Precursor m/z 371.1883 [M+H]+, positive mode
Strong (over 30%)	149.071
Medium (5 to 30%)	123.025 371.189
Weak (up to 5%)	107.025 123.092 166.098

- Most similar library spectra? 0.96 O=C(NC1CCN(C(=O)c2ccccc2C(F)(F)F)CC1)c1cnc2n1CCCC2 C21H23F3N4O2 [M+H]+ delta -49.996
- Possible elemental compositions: C20H23FN4O2 (+1.4 ppm), C13H31N4O4PS (+1.8 ppm), C21H32Cl2O (-5.4 ppm), C18H22F4N4 (+8.0 ppm); 65 CHNOPSFCl formulas within 10 ppm
- Formula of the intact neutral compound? C20H23FN4O2
- Record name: N-[1-(2-fluorobenzoyl)piperidin-4-yl]-5H,6H,7H,8H-imidazo[1,2-a]pyridine-3-carboxamide
- Propose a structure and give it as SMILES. O=C(NC1CCN(C(=O)c2ccccc2F)CC1)c1cnc2n1CCCC2
- MS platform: Bruker timsTOF Pro 2
- Collision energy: 40 eV
- CCS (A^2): 188.4
